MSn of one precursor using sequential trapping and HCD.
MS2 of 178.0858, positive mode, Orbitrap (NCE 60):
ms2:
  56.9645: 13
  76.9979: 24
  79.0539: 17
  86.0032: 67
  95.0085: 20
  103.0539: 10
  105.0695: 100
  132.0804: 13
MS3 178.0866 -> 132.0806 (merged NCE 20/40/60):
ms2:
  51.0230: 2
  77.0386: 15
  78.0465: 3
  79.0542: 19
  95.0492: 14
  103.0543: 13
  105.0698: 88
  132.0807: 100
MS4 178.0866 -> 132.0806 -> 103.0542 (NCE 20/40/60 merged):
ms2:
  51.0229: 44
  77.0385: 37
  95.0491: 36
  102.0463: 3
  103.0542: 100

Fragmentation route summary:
C10H12NO2+ -(CH2O2)-> C9H10N+ -(CH3N)-> C8H7+
- Which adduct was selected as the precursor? [M+H]+
- Elemental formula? C10H11NO2
- Candidate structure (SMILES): O=C(O)CN1Cc2ccccc2C1
